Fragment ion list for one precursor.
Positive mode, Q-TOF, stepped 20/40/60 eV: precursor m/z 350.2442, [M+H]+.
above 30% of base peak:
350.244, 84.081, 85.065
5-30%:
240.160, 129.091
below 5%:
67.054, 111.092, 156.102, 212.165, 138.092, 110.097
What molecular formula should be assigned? C19H31N3O3. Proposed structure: CC(OCC1CCCO1)C(=O)N1CCCC(n2ccnc2C(C)C)C1. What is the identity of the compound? 2-[(oxolan-2-yl)methoxy]-1-{3-[2-(propan-2-yl)-1H-imidazol-1-yl]piperidin-1-yl}propan-1-one.
